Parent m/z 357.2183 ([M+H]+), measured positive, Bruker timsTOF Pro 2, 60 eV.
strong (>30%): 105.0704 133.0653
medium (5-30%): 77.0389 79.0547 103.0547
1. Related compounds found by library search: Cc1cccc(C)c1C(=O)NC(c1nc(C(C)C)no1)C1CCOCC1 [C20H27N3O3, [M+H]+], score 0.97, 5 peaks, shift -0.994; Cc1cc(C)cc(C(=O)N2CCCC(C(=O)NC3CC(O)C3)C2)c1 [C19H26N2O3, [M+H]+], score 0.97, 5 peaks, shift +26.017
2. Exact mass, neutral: 356.2100
3. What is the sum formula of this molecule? C21H28N2O3
4. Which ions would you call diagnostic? 77.0389 = phenyl
5. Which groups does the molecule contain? amide, methoxy, tertiary amine, benzene ring
6. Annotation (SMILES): c1(C)cc(C)cc(C(=O)NCC(c2ccc(OC)c(OC)c2)N(C)C)c1
7. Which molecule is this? N-[2-(3,4-dimethoxyphenyl)-2-(dimethylamino)ethyl]-3,5-dimethylbenzamide
